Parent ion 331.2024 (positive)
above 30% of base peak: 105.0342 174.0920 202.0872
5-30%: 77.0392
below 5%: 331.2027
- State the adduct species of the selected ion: [M+H]+
- Candidate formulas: C19H26N2O3 (+2.4 ppm), C13H27N6O2P (+5.5 ppm), C12H23FN8O2 (+7.0 ppm), C19H29ClF2 (+7.7 ppm), C17H25F3N2O (+9.8 ppm); 26 CHNOPSFCl formulas within 10 ppm
- Based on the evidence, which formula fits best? C19H26N2O3
- Index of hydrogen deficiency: 8
- Connectivity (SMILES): CCC(NC(=O)C1CCCN1C(=O)c1ccccc1)C1CCCO1
- MS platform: Bruker timsTOF Pro 2
- Collision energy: 20/40/60 eV combined
- Collision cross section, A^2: 179.4
